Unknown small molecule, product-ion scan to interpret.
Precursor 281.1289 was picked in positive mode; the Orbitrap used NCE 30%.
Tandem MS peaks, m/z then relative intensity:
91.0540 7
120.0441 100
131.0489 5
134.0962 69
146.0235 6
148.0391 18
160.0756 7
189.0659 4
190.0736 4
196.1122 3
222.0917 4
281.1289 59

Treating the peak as [M+H]+ leaves a neutral of 281.1289 - 1.0073 = 280.1216 Da.
Entry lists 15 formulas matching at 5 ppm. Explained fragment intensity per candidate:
C8H18FN6O2P +1.2 ppm, 45%
C17H16N2O2 +1.6 ppm, 100%
C14H17FN2O3 -2.5 ppm, 99%
C7H14F2N8O2 +3.0 ppm, 56%
Given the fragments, C17H16N2O2 is the most plausible formula (+1.6 ppm; RDBE 11).
Explaining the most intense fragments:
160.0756 C10H10NO+, loss of C7H7NO
148.0391 C8H6NO2+, loss of C9H11N
134.0962 C9H12N+, loss of C8H5NO2
120.0441 C7H6NO+, loss of C10H11NO
91.0540 C7H7+, loss of C10H10N2O2; benzyl/tropylium
Candidate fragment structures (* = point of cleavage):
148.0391 *C(=O)Nc1ccccc1C(*)=O
134.0962 *C(Cc1ccccc1)N(*)C
91.0540 *Cc1ccccc1
The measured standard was cyclopeptine (C17H16N2O2), SMILES C(c1ccccc1)C1C(=O)Nc2ccccc2C(=O)N1C.
